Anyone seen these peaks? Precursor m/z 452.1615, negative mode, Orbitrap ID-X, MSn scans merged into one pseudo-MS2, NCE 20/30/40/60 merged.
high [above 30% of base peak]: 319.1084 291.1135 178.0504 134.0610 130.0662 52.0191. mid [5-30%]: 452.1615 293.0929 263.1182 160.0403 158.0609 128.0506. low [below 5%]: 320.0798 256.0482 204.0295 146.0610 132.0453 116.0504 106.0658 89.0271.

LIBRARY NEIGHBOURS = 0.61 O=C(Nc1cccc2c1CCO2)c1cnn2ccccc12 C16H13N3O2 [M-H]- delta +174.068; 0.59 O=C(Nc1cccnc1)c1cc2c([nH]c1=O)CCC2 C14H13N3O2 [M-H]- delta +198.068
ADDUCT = [M-H]-
CANDIDATE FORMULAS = C27H23N3O4 (-0.2 ppm), C20H23N9O2S (-1.7 ppm), C21H29Cl2N5O2 (-2.3 ppm), C21H32N3O2PS2 (+3.1 ppm), C24H30ClF2NOS (-3.7 ppm); 114 CHNOPSFCl formulas within 5 ppm
FORMULA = C27H23N3O4
SMILES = Cc1ccccc1NC(=O)C1CCc2ccccc2N1C(=O)c1ccc2c(c1)C(=O)N(C)C2=O
